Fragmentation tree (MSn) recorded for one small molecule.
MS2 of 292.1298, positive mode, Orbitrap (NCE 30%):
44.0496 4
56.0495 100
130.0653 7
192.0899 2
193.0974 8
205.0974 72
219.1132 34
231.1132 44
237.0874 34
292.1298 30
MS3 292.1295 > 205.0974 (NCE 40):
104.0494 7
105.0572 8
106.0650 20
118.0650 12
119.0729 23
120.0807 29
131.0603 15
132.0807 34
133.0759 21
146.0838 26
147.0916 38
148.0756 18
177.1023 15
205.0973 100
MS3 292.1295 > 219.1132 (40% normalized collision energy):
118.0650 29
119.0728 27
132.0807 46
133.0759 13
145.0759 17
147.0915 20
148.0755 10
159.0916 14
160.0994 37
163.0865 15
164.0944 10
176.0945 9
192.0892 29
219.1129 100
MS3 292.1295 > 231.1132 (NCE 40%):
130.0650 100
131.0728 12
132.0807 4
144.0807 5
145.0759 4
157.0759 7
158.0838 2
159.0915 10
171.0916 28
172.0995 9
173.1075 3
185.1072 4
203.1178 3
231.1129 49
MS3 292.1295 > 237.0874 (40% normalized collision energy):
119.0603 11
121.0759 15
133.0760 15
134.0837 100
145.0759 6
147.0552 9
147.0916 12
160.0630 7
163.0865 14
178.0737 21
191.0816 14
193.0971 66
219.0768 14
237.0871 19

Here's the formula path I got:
C14H18N3O4+ -(C3H5NO2)-> C11H13N2O2+
C14H18N3O4+ -(C2H3NO2)-> C12H15N2O2+
C14H18N3O4+ -(CH3NO2)-> C13H15N2O2+
C14H18N3O4+ -(C3H5N)-> C11H13N2O4+
adduct: [M+H]+
formula: C14H17N3O4
smiles: NCC1CN(c2ccc(N3CCOCC3=O)cc2)C(=O)O1
